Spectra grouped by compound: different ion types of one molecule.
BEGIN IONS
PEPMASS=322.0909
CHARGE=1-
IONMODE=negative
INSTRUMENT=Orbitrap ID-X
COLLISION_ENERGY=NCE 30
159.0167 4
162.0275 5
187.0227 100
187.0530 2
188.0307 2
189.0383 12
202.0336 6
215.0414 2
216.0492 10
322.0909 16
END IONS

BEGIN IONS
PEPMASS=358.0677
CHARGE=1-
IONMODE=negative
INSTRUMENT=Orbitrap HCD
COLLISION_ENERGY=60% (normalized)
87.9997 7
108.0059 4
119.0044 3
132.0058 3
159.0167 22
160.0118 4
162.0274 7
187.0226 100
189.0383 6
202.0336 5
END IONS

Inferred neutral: 323.0982 from 322.0909 as [M-H]-; 323.0983 from 358.0677 as [M+Cl]-
Question: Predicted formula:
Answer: C14H12F3N5O
Question: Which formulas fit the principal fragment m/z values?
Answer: from the [M+Cl]- precursor, 202.0336 C6H3F3N5-, 189.0383 C6H4F3N4-, 187.0226 C6H2F3N4-
Question: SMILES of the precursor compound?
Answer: OC(CNc1ccc2nnc(C(F)(F)F)n2n1)c1ccccc1
Question: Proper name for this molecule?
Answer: 1-phenyl-2-{[3-(trifluoromethyl)-[1,2,4]triazolo[4,3-b]pyridazin-6-yl]amino}ethan-1-ol
